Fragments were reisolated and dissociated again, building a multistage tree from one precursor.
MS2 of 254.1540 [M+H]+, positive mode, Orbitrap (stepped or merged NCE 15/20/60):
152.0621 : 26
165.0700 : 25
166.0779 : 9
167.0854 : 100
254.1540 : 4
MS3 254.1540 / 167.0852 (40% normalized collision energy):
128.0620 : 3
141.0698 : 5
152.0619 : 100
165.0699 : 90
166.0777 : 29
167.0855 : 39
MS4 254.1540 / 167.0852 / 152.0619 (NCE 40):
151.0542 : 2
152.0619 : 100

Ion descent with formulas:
C17H20NO+, minus C4H9NO gives C13H11+, minus CH3 gives C12H8+
Formula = C17H19NO
Smiles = C1C(O)C(C)N1C(c1ccccc1)c1ccccc1
